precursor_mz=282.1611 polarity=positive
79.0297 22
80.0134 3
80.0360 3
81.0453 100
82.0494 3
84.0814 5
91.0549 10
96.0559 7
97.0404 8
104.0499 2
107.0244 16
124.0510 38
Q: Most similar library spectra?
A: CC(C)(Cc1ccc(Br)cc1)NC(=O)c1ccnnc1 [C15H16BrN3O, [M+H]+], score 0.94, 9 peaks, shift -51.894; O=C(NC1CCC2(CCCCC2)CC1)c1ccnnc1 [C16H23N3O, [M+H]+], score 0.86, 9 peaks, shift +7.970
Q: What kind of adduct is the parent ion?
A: [M+H]+
Q: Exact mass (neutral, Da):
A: 281.1528
Q: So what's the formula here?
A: C17H19N3O
Q: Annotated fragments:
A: 124.0510 C5H6N3O+, 81.0453 C4H5N2+, 79.0297 C4H3N2+
Q: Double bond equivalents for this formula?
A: 10
Q: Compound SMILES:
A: C1CCC(Cc2ccccc2)(NC(=O)c2ccnnc2)C1
Q: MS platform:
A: Bruker timsTOF Pro 2
Q: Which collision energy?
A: 60 eV
